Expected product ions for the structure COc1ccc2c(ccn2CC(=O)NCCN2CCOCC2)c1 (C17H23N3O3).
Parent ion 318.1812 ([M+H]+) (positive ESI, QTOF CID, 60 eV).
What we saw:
strong (>30%): 117.058 145.053 160.076
medium (5-30%): 132.045
weak (<5%): 90.047 147.069
CCS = 175.9
